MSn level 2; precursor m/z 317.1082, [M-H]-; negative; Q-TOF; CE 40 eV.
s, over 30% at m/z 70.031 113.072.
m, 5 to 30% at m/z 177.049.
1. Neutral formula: C15H18N4O2S
2. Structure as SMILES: N(C(=O)N1CCC(C(N)=O)C1)c1nc2ccc(CC)cc2s1
